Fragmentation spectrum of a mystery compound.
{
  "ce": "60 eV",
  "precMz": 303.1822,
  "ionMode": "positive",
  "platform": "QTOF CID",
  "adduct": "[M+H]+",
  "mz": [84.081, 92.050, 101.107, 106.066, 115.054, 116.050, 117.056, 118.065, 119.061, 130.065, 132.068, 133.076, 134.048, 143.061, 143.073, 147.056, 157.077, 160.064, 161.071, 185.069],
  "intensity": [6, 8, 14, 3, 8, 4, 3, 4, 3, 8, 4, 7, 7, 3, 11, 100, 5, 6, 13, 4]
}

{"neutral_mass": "302.1743", "formula": "C16H22N4O2", "rdbe": "8", "name": "5-[4-(2-methylpiperazin-1-yl)-4-oxobutyl]-2,3-dihydro-1H-1,3-benzodiazol-2-one", "smiles": "CC1CNCCN1C(=O)CCCc1ccc2[nH]c(=O)[nH]c2c1"}
